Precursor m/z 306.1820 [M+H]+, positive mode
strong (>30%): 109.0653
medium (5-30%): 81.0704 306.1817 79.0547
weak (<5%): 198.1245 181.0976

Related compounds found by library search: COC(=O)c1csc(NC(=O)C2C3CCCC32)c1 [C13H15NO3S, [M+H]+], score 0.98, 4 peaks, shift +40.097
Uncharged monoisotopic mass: 305.1739
Composition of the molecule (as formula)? C16H23N3O3
Assign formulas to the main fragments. 198.1245 C9H16N3O2+; 109.0653 C7H9O+; 81.0704 C6H9+; 79.0547 C6H7+
Canonical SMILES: CCn1cc(OC2COCC2NC(=O)C(C)=C2CCC2)cn1
Instrument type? Bruker timsTOF Pro 2
CE: 20 eV
Collision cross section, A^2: 172.7
